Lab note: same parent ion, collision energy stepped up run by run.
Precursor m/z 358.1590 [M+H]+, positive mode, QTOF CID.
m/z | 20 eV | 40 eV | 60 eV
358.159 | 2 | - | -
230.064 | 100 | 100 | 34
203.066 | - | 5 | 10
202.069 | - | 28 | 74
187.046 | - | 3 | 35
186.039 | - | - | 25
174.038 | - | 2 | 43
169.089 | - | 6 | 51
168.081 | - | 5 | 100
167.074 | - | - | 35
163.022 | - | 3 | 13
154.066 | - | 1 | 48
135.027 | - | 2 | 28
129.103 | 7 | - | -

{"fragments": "230.064 C13H12NOS+, 203.066 C11H11N2S+, 202.069 C12H12NS+, 187.046 C11H9NS+, 186.039 C11H8NS+, 174.038 C10H8NS+, 163.022 C9H7OS+, 135.027 C8H7S+", "formula": "C19H23N3O2S", "smiles": "CN1CCCN(C(=O)c2c(-n3cccc3)sc3c2CCCC3)CC1=O"}
